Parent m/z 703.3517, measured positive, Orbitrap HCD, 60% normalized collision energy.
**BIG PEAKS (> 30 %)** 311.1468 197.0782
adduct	[M+Na]+
neutral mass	680.3619
formula	C32H56O15
fragments	311.1468 C14H24NaO6+; 197.0782 C8H14NaO4+
class	Peptidomimetics / Depsipeptides
groups	ester, alcohol
smiles	CC(CC)C(OC(=O)C(OC(=O)C(OC(=O)C(OC(C)=O)C(C)CC)C(C)CC)C(C)CC)C(=O)OCC(O)C(O)C(O)C(O)CO
